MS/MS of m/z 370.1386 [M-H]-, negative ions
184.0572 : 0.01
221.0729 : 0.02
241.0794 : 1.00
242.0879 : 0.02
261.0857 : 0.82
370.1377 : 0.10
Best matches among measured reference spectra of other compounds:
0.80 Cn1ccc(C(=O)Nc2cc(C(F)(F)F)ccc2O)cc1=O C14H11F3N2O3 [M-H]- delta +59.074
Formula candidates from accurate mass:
C17H20F3N3O3 (+0.5 ppm), C19H21N3O5 (-6.0 ppm), C26H17N3 (+9.8 ppm); 81 CHNOPSFCl formulas within 10 ppm
Neutral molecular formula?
C17H20F3N3O3
Give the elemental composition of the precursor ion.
C17H19F3N3O3-
Peak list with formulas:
261.0857 C11H12F3N2O2-, 241.0794 C11H11F2N2O2-
Substructure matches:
urea; benzene ring; trifluoromethyl
Top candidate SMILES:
Cc1noc(C)c1CN(C)C(=O)NCc1cccc(OCC(F)(F)F)c1
Which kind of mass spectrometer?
Bruker timsTOF Pro 2
Collision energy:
20 eV
Collision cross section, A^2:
186.7
